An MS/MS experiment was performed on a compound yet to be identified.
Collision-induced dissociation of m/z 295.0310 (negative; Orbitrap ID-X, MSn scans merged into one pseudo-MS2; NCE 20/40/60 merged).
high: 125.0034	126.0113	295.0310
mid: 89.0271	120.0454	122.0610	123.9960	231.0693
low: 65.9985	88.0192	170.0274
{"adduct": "[M-H]-", "formula": "C13H13ClN2O2S", "groups": "aniline nitrogen, sulfonamide, benzene ring, aryl chloride", "smiles": "c1(S(=O)(=O)Nc2ccc(Cl)cc2)ccc(C)c(N)c1"}
